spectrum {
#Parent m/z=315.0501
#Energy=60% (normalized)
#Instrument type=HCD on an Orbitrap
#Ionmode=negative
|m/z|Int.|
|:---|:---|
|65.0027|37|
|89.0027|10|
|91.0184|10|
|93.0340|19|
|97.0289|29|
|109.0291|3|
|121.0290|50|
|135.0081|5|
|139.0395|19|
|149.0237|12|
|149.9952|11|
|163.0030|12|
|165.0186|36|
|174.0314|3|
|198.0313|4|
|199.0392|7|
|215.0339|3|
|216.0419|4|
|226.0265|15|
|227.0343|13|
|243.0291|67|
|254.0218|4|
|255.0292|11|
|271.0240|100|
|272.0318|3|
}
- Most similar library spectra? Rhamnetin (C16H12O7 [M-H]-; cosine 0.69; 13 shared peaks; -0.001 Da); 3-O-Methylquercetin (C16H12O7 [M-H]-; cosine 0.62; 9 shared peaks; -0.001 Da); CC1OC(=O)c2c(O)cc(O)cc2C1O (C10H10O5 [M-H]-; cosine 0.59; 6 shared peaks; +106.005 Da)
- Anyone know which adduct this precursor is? [M-H]-
- Predicted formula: C16H12O7
- Label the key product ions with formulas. 271.0240 C14H7O6-, 165.0186 C8H5O4-, 163.0030 C8H3O4-, 149.0237 C8H5O3-, 93.0340 C6H5O-
- What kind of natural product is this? Shikimates and Phenylpropanoids; Flavonoids
- Any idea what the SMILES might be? COc1cc(O)cc2oc(-c3ccc(O)c(O)c3)c(O)c(=O)c12
- Best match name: Azaleatin
- Isolated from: Rhododendron luteum, Rhododendron dauricum, Carya illinoinensis and others
